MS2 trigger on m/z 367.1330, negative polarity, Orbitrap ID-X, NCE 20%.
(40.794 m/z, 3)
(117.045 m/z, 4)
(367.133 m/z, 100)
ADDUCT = [M-H]-
NEUTRAL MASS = 368.1404
FORMULA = C20H21ClN4O
PRECURSOR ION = C20H20ClN4O-
FRAGMENTS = 117.045 C7H5N2-
SMILES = Cc1ccc(Cl)cc1N1CCC(CNC(=O)c2c[nH]c3ncccc23)C1
